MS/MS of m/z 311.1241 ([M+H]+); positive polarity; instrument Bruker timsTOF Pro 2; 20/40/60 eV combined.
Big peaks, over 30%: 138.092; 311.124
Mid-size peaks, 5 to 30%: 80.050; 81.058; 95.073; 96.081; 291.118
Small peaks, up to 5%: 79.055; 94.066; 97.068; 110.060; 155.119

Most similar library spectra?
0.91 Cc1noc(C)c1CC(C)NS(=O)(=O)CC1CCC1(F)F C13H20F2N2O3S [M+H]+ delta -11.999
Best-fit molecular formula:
C12H20F2N2O3S
Exercise: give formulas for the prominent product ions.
291.118 C12H20FN2O3S+, 155.119 C8H15N2O+, 96.081 C6H10N+, 95.073 C6H9N+, 81.058 C5H7N+
What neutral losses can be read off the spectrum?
FH (hydrogen fluoride) to 291.118
Functional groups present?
sulfonamide
Report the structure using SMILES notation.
C(CC(C)(F)F)S(=O)(=O)NC(C)Cc1c(C)noc1C
Proper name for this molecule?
N-[1-(3,5-dimethyl-1,2-oxazol-4-yl)propan-2-yl]-3,3-difluorobutane-1-sulfonamide
